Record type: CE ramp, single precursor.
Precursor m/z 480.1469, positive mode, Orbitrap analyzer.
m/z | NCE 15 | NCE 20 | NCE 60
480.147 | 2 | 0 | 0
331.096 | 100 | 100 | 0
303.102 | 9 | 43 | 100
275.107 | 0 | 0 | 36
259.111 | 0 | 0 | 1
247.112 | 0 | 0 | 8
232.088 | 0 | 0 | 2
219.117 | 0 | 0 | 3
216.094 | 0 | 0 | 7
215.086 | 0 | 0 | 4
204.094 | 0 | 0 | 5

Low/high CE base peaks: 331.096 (C21H15O4+) / 303.102 (C20H15O3+).
Which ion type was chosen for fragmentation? [M+H]+
Label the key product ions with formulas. 331.096 C21H15O4+; 303.102 C20H15O3+; 275.107 C19H15O2+
Anyone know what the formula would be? C26H25NO6S
Top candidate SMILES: CSCCC(NC(=O)Cc1c(C)c2cc3c(-c4ccc(C)cc4)coc3cc2oc1=O)C(=O)O
So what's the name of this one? EiM07-29218
